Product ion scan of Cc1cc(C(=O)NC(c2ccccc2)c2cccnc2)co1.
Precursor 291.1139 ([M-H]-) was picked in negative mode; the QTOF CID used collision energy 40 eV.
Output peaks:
# s, 30-100%
78.0348 [C5H4N-],81.0341 [C5H5O-],102.0350 [C7H4N-]
# m, 5-30%
103.0294 [C6H3N2-]
# w, 0-5%
77.0392 [C6H5-],182.0610 [C12H8NO-],209.0705 [C13H9N2O-]
